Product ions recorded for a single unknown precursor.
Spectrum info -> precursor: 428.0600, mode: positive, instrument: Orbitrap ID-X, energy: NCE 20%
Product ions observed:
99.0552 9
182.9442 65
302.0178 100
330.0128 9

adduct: [M+H]+
formula: C20H18BrN3O3
smiles: Cc1cc(NC(=O)C(Cc2ccccc2)NC(=O)c2ccccc2Br)no1
